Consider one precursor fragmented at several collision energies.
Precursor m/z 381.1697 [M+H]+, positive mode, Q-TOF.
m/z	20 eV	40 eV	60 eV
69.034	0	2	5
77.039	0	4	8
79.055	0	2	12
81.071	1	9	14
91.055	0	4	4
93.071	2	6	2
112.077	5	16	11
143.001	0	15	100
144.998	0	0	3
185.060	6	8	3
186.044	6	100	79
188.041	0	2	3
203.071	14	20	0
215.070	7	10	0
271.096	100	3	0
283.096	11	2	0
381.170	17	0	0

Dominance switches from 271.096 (C11H16ClN4O2+) to 143.001 (C5H4ClN2O+) across the collision energy range.
FRAGMENTS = 283.096 C12H16ClN4O2+, 271.096 C11H16ClN4O2+, 186.044 C7H9ClN3O+, 143.001 C5H4ClN2O+, 112.077 C6H10NO+, 81.071 C6H9+, 79.055 C6H7+
FORMULA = C18H25ClN4O3
SMILES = Cn1ncc(Cl)c1C(=O)N1CCN(C(=O)C2CC2)C2(CCOCC2)CC1
